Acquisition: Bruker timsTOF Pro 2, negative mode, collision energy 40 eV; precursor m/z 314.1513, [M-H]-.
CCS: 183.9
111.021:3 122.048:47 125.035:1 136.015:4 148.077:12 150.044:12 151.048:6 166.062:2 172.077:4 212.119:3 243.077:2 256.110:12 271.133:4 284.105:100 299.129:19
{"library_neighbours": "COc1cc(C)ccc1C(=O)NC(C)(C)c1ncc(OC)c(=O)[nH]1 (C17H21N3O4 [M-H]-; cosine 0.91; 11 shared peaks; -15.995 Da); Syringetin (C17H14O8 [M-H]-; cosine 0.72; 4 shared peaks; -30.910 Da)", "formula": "C17H21N3O3", "fragments": "299.129 C16H17N3O3-; 284.105 C15H14N3O3-; 122.048 C6H6N2O-", "smiles": "c1(OC)cnc(C(C)(C)NC(=O)c2cc(C)cc(C)c2)[nH]c1=O"}
